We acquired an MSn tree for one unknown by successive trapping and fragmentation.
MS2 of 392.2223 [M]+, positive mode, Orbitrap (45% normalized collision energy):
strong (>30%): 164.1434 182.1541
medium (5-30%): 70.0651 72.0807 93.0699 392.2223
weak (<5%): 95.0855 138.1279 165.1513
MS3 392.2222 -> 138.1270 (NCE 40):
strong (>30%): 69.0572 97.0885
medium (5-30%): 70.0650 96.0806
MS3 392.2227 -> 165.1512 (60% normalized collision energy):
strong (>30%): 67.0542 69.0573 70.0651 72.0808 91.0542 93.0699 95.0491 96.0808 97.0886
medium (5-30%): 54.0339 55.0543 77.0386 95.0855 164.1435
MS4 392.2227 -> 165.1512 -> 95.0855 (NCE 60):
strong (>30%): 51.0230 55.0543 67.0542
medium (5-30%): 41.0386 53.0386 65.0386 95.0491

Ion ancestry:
C25H30NO3+ -(C16H14O3)-> C9H16N+
C25H30NO3+ -(C14H11O3)-> C11H19N+ -(C4H8N)-> C7H11+
Question: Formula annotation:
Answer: C25H30NO3+
Question: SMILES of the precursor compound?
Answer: O=C(OC1CC2CCC(C1)[N+]21CCCC1)C(O)(c1ccccc1)c1ccccc1
Question: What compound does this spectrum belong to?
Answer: Trospium
